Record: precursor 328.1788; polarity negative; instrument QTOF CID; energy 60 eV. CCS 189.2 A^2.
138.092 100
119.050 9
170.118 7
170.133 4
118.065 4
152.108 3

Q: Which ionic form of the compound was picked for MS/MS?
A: [M-H]-
Q: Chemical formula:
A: C17H23N5O2
Q: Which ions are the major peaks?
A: 170.118 C9H16NO2-, 138.092 C8H12NO-, 119.050 C8H7O-
Q: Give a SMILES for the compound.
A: COC1CCC(CC(=O)NCc2ccc(-c3nnn[nH]3)cc2)CC1
